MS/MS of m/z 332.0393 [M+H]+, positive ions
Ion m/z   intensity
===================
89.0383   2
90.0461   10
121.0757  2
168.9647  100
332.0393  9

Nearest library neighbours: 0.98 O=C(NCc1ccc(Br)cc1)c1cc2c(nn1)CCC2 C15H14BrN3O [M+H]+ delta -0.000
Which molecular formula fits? C15H14BrN3O
What's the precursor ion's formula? C15H15BrN3O+
Sum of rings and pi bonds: 10
Structure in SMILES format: O=C(NCc1ccc(Br)cc1)c1cc(C2CC2)ncn1
Instrument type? Orbitrap ID-X
CE: NCE 20/30/60 merged
